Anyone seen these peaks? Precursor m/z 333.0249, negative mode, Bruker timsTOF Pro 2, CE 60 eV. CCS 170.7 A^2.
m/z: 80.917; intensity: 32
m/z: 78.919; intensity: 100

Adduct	[M-H]-
Neutral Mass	334.0317
Formula	C15H15BrN2O2
Precursor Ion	C15H14BrN2O2-
Smiles	Cc1noc(C2CC2)c1NC(=O)c1cccc(Br)c1C
